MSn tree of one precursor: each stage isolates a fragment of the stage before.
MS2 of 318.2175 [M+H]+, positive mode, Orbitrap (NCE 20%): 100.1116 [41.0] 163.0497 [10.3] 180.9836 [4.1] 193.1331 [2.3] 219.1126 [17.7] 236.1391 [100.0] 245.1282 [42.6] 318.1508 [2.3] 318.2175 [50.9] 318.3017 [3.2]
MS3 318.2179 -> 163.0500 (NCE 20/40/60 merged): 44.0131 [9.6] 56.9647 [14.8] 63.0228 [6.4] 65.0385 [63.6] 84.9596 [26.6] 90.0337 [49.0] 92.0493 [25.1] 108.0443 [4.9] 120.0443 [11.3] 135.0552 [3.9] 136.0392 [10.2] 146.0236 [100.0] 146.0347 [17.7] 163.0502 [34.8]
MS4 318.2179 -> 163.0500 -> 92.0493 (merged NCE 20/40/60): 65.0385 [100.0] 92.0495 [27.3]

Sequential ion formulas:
C18H28N3O2+ -(C10H21N)-> C8H7N2O2+ -(C2HNO2)-> C6H6N+
Q: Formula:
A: C18H27N3O2
Q: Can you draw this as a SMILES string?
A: CCCCNC(=O)c1cccc(NC(=O)NC2CCCCC2)c1
